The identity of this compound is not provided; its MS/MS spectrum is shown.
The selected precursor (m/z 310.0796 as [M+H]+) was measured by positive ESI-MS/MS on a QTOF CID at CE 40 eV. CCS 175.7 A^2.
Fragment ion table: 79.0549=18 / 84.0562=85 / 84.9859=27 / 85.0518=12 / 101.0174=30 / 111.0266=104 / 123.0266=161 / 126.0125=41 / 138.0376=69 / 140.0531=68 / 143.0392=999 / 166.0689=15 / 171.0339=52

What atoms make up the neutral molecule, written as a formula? C12H15N5OS2
Translate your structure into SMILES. CC(Sc1nnc(N)[nH]1)C(=O)N1CCc2sccc2C1
What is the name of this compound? 2-[(5-amino-4H-1,2,4-triazol-3-yl)sulfanyl]-1-{4H,5H,6H,7H-thieno[3,2-c]pyridin-5-yl}propan-1-one
